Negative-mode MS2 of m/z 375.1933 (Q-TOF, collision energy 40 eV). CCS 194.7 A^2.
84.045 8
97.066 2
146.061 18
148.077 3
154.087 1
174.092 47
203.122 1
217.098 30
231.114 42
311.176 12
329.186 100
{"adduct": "[M+HCOO]-", "neutral_mass": "330.1943", "candidate_formulas": "C11H28ClFN6O2 (+1.4 ppm), C19H26N2O3 (+2.3 ppm), C17H23FN6 (-5.2 ppm); 26 CHNOPSFCl formulas within 10 ppm", "formula": "C19H26N2O3", "neutral_losses": "CH2O2 (formic acid from the adduct) to 329.186", "smiles": "O=C(NCC1(O)CCCCC1)c1cccc(CN2CCCC2=O)c1"}
